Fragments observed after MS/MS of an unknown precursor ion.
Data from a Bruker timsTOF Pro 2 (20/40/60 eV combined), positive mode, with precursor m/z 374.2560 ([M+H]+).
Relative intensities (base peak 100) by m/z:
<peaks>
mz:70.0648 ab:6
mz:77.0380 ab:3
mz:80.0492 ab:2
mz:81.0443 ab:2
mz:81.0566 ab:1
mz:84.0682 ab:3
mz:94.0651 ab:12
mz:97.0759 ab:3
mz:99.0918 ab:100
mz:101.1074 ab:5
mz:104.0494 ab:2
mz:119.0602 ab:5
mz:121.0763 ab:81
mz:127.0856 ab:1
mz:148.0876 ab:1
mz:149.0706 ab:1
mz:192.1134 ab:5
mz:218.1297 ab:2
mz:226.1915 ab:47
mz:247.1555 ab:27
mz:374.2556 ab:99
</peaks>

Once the [M+H]+ adduct is accounted for, M = 374.2560 - 1.0073 = 373.2487 Da.
Accurate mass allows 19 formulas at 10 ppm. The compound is C20H31N5O2 (+2.5 ppm, 8 rings plus double bonds).
MS2 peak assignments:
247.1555 C13H19N4O+, loss of C7H13NO
226.1915 C12H24N3O+, loss of C8H8N2O
192.1134 C10H14N3O+, loss of C10H18N2O
121.0763 C7H9N2+, loss of C13H23N3O2
119.0602 C7H7N2+, loss of C13H25N3O2
101.1074 C5H13N2+, loss of C15H19N3O2
99.0918 C5H11N2+, loss of C15H21N3O2
94.0651 C6H8N+, loss of C14H24N4O2
70.0648 C4H8N+, loss of C16H24N4O2
Structure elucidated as O=C(CN1CCN(C(=O)C2CCc3cn[nH]c3C2)CC1)NC1CCCCC1; its formula is C20H31N5O2.
